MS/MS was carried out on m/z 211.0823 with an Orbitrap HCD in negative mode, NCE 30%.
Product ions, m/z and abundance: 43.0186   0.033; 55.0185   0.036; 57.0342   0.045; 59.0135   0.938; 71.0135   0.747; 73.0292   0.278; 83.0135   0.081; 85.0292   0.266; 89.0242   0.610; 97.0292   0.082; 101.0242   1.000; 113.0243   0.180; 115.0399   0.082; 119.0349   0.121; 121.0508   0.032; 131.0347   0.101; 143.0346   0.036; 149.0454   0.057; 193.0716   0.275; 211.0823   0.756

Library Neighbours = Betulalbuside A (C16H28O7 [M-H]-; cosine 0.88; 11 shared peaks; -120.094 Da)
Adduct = [M-H]-
Formula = C7H16O7
Precursor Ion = C7H15O7-
Class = Organic oxygen compounds > Organooxygen compounds
Np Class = Carbohydrates / Saccharides
Name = Perseitol
Smiles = OCC(O)C(O)C(O)C(O)C(O)CO
